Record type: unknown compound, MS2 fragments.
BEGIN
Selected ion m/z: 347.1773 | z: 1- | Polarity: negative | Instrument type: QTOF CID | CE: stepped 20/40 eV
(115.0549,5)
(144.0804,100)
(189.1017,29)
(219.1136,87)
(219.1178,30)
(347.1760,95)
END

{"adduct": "[M-H]-", "neutral_mass": "348.1838", "fragments": "219.1136 C12H15N2O2-; 189.1017 C11H13N2O-; 144.0804 C10H10N-", "formula": "C22H24N2O2", "rdbe": "12", "smiles": "O=C(NC1CCOC(c2ccccc2)C1)NC1C2Cc3ccccc3C21"}
